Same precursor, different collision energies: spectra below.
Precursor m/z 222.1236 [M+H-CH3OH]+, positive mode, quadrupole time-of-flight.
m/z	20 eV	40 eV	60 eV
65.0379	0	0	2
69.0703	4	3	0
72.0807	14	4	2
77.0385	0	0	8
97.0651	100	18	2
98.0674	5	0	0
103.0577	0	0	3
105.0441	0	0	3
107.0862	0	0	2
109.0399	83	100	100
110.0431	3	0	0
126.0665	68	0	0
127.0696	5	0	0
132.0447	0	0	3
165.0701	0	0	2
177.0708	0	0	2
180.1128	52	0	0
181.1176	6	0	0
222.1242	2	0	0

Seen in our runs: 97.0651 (C6H9O+) tops the low-energy scan, 109.0399 (C5H5N2O+) tops the high-energy scan.
{"formula": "C12H19N3O3", "smiles": "CCC(C)(CC(=O)OC)NC(=O)c1cc(C)n[nH]1"}
